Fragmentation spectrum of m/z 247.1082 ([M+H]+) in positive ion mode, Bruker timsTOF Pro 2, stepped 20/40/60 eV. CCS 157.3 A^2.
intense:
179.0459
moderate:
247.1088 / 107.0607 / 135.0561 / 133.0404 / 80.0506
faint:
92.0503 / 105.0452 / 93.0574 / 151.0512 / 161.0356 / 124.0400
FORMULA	C13H14N2O3
SMILES	c1c(C(=O)O)ccc2c1[nH]c(=O)n2C1CCCC1
